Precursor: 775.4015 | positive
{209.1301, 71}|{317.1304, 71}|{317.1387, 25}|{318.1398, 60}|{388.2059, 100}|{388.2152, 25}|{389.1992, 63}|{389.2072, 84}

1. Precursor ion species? [2M+H]+
2. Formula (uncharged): C21H29N3O2S
3. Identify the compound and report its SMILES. N1(C(=O)N2CCC(C(=O)N3CCC(C)Sc4ccccc43)CC2)CCCC1
4. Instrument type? Bruker timsTOF Pro 2
5. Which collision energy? 40 eV
6. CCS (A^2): 268.7
